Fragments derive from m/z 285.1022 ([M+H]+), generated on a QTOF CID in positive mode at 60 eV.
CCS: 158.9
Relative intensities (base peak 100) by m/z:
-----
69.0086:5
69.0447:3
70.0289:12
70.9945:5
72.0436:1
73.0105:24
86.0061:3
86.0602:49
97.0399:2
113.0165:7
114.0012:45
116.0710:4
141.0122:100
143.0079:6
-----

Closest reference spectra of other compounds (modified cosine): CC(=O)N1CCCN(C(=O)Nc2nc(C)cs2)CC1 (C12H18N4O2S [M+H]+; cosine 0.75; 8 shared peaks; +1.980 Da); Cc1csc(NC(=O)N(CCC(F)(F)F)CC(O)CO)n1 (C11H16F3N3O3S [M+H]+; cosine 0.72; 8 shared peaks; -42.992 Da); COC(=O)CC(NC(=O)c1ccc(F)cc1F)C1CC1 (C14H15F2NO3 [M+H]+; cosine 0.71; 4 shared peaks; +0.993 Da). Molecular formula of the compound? C11H16N4O3S. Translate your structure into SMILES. CNC(=O)C1CN(C(=O)Nc2nc(C)cs2)CCO1.
